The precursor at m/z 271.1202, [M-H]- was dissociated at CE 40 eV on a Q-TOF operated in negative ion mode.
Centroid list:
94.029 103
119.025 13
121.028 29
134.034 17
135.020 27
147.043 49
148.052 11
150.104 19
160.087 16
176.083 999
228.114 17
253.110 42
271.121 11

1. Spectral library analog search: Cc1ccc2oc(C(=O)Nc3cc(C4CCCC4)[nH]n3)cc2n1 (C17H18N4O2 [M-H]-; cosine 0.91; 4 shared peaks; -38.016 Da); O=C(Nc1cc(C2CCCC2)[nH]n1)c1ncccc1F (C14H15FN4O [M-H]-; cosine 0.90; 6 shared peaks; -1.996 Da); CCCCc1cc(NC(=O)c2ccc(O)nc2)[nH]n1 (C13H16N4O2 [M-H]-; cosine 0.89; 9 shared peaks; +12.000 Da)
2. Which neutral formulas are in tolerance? C14H16N4O2 (+0.6 ppm), C8H22Cl2N6 (-3.0 ppm), C8H18F2N4O4 (-7.8 ppm), C7H21N4O5P (+9.3 ppm); 21 CHNOPSFCl formulas within 10 ppm
3. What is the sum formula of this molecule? C14H16N4O2
4. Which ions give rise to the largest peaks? 253.110 C14H13N4O-; 176.083 C9H10N3O-; 94.029 C5H4NO-
5. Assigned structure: O=C(Nc1cc(C2CCCC2)[nH]n1)c1ccc(O)nc1
